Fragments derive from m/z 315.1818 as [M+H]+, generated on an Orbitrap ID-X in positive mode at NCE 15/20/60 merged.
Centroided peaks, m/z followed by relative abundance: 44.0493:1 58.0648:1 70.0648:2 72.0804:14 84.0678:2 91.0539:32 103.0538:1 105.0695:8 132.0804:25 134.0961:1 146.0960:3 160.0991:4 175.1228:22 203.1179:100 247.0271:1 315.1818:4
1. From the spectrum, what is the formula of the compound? C17H22N4O2
2. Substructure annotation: lactam; tertiary amine; benzene ring; piperazine
3. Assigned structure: CC(C)c1noc(CN2CCN(Cc3ccccc3)C(=O)C2)n1
